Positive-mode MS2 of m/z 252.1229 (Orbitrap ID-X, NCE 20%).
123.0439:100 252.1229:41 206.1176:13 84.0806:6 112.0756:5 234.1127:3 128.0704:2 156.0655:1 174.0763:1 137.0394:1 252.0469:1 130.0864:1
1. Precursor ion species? [M+H]+
2. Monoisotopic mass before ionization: 251.1158
3. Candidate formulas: C13H17NO4 (-0.5 ppm), C8H18ClN5O2 (+2.9 ppm), C7H18N5O3P (+3.6 ppm); 5 CHNOPSFCl formulas within 5 ppm
4. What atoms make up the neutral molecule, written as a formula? C13H17NO4
5. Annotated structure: C1N(C(=O)c2oc(C)cc2C)CCC1(C)C(=O)O
